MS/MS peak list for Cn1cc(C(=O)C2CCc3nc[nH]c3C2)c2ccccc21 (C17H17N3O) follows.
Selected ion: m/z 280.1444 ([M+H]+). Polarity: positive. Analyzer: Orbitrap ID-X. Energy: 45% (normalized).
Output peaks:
high [> 30 %]	121.0761 [C7H9N2+]; 186.0916 [C12H12NO+]
mid [5–30 %]	55.0179 [C3H3O+]; 94.0651 [C6H8N+]; 95.0604 [C5H7N2+]; 104.0495 [C7H6N+]; 144.0809 [C10H10N+]; 158.0602 [C10H8NO+]
low [≤ 5 %]	107.0604 [C6H7N2+]; 132.0809 [C9H10N+]; 149.0711 [C8H9N2O+]; 280.1451 [C17H18N3O+]
